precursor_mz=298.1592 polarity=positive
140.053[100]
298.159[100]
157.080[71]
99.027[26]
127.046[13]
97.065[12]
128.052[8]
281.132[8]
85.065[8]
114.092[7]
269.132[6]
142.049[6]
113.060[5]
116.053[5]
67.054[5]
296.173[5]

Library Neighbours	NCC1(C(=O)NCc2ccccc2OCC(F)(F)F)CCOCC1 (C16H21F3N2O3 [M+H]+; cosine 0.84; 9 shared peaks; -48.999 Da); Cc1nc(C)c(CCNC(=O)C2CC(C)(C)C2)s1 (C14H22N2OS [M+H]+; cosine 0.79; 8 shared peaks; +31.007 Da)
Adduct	[M+H]+
Formula	C14H23N3O2S
Fragments	157.080 C7H13N2S+; 140.053 C7H10NS+; 128.052 C6H10NS+; 127.046 C6H9NS+; 97.065 C6H9O+
Smiles	Cc1nc(C)c(CCNC(=O)C2(CN)CCOCC2)s1
Instrument	Bruker timsTOF Pro 2
Collision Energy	20/40/60 eV combined
Ccs	166.7
